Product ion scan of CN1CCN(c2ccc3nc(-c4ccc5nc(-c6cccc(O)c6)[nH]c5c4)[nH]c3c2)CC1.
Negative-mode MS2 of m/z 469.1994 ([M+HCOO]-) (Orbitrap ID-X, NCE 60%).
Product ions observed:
#mass/charge	I
324.1004	5
338.1152	4
339.1107	37
352.1185	44
364.1182	65
366.1338	7
423.1918	100
